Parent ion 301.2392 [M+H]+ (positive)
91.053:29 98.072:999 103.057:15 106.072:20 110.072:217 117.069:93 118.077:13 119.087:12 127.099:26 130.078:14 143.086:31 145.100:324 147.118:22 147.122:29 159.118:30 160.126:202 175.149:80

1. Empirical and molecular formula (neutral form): C18H28N4
2. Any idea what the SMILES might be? Cc1nnc(CNC(C)(C)c2ccc(C(C)(C)C)cc2)n1C
3. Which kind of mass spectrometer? Bruker timsTOF Pro 2
4. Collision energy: 60 eV
5. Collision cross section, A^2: 172.7
